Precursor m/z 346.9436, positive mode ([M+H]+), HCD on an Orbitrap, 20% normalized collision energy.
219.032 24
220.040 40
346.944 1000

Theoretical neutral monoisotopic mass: 345.9370. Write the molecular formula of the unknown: C11H8ClIN2O. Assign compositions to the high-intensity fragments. 220.040 C11H9ClN2O+. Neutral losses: I (an iodine radical) to 220.040. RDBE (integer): 8. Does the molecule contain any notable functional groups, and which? pyridine, aryl chloride. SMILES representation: Cc1nc(I)ccc1Oc1ccnc(Cl)c1.
